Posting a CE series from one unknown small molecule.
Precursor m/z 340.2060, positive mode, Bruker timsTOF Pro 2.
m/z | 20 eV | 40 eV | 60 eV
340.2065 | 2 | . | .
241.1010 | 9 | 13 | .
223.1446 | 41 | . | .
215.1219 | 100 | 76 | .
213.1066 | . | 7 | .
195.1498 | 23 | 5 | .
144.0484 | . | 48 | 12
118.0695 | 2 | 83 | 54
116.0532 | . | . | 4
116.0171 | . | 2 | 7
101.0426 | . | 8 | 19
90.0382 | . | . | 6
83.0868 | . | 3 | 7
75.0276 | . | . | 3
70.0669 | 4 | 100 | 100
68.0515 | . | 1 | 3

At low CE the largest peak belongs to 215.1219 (C10H19N2OS+); by high CE, 70.0669 (C4H8N+) is largest.
What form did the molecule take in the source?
[M+H]+
Which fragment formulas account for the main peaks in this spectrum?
241.1010 C11H17N2O2S+; 223.1446 C12H19N2O2+; 215.1219 C10H19N2OS+; 195.1498 C11H19N2O+; 144.0484 C6H10NOS+; 118.0695 C5H12NS+; 101.0426 C5H9S+; 70.0669 C4H8N+
Write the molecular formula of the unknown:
C17H29N3O2S
Resolved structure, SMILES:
O=C(C1CCCN1C(=O)NC1CCCCC1)N1CCCSCC1
Any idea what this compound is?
N-cyclohexyl-2-(1,4-thiazepane-4-carbonyl)pyrrolidine-1-carboxamide
